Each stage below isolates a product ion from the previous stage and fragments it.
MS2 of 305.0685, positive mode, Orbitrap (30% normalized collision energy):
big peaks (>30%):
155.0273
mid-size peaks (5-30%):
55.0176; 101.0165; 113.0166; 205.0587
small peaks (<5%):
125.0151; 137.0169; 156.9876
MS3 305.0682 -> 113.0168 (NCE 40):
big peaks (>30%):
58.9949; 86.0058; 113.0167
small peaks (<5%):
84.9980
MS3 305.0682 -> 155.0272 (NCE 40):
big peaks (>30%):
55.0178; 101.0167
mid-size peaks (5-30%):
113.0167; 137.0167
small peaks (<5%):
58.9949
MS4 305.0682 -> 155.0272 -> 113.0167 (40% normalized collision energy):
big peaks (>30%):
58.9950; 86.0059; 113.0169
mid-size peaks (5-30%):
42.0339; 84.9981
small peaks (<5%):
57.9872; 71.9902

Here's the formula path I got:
C11H12F3N4OS+ -(C7H7F3N2O)-> C4H5N2S+
C11H12F3N4OS+ -(C5H5F3N2)-> C6H7N2OS+ -(C2H2O)-> C4H5N2S+
1. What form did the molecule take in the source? [M+H]+
2. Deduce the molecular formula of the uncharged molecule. C11H11F3N4OS
3. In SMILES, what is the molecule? Cc1cc(C(F)(F)F)nn1CCC(=O)Nc1nccs1
